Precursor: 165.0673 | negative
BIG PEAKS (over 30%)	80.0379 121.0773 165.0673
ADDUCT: [M-H]-
FORMULA: C8H10N2O2
FRAGMENTS: 121.0773 C7H9N2-, 80.0379 C4H4N2-
SMILES: n1ccn2c1CC(C(=O)O)CC2
INSTRUMENT: Orbitrap ID-X
COLLISION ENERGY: NCE 30%
